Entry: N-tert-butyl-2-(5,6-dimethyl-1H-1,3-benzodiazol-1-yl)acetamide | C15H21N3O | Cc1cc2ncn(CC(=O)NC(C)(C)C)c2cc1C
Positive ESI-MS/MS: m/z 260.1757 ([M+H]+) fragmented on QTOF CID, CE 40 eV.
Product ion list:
132.082 21
145.077 25 C9H9N2+
146.084 32 C9H10N2+
147.092 999 C9H11N2+
159.092 572 C10H11N2+
187.087 113 C11H11N2O+
204.114 685 C11H14N3O+
